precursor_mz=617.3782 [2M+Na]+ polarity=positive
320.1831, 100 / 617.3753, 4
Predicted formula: C16H27NO4. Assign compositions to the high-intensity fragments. 320.1831 C16H27NNaO4+. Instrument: Bruker timsTOF Pro 2. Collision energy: 20 eV. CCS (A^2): 250.9.
